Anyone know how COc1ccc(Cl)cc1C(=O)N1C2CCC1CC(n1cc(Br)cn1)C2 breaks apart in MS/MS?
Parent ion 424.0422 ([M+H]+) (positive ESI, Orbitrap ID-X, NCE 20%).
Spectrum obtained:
LARGE [>30%]: [169.0052 424.0425]
MEDIUM [5-30%]: [198.1028 199.0867 278.0949]
SMALL [<5%]: [156.0444]
